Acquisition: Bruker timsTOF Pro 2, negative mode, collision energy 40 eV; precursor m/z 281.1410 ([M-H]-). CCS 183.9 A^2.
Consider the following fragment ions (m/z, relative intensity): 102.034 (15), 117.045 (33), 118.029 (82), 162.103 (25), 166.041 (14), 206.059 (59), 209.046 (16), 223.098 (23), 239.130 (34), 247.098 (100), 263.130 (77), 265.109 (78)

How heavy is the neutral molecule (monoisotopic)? 282.1481. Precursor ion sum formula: C16H17N4O-. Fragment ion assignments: 265.109 C15H13N4O-, 263.130 C16H15N4-, 247.098 C15H11N4-, 239.130 C14H15N4-, 117.045 C7H5N2-. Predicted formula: C16H18N4O. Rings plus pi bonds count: 10. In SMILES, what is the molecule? CC(=O)Nc1cc(C(C)(C)C)nn1-c1ccc(C#N)cc1.
